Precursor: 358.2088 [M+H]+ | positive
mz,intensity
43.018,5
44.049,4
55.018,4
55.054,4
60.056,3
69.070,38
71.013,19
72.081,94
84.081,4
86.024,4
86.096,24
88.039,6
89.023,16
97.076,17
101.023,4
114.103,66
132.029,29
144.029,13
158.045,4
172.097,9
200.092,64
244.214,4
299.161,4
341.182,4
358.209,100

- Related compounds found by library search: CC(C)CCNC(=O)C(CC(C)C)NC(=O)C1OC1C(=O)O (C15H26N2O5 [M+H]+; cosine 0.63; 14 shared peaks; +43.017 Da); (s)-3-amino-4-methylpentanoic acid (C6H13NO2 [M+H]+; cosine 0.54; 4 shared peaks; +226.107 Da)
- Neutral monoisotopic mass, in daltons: 357.2012
- From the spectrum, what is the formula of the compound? C15H27N5O5
- What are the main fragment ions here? 200.092 C9H14NO4+, 114.103 C5H12N3+, 72.081 C4H10N+
- What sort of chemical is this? Oxirane carboxylic acids and derivatives
- Structure, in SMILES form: CC(C)CC(NC(=O)C1OC1C(=O)O)C(=O)NCCCCN=C(N)N
- Name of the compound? (2S,3S)-3-[[(2S)-1-(4-carbamimidamidobutylamino)-4-methyl-1-oxopentan-2-yl]carbamoyl]oxirane-2-carboxylic acid
- Instrument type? Orbitrap ID-X
- Which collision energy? NCE 20/45/60 merged
